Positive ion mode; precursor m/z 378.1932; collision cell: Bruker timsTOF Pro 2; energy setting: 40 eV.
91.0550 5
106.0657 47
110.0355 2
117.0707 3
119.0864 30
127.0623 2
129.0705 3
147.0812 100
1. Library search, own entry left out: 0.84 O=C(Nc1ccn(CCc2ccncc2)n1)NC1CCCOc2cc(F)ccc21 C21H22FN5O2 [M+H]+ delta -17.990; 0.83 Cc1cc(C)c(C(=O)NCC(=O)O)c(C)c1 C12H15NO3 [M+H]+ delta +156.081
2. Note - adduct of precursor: [M+H]+
3. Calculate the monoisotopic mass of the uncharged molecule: 377.1852
4. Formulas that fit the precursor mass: C21H23N5O2 (+2.0 ppm), C21H31NOS2 (+3.2 ppm), C12H29ClFN5O5 (+4.8 ppm); 60 CHNOPSFCl formulas within 10 ppm
5. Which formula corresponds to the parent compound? C21H23N5O2
6. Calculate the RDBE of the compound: 13
7. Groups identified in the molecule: urea, benzene ring, pyridine, pyrazole
8. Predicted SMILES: Cc1cccc2c1OCCC2NC(=O)Nc1ccn(CCc2ccncc2)n1
